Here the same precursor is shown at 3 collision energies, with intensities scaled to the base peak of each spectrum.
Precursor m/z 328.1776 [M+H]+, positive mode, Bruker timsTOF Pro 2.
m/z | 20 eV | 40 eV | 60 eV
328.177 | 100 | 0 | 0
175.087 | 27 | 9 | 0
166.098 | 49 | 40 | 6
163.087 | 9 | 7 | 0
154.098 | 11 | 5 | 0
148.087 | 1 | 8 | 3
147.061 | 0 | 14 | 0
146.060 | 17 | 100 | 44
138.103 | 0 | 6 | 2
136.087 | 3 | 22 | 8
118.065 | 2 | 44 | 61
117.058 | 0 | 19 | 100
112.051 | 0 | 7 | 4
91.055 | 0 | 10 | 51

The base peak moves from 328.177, C17H22N5O2+, at the lowest energy to 117.058, C8H7N+, at the highest.
Formula	C17H21N5O2
Smiles	Cc1nnc(C2OCCC2CNC(=O)c2cccnc2C2CC2)[nH]1
Name	2-cyclopropyl-N-{[(2S,3S)-2-(5-methyl-4H-1,2,4-triazol-3-yl)oxolan-3-yl]methyl}pyridine-3-carboxamide
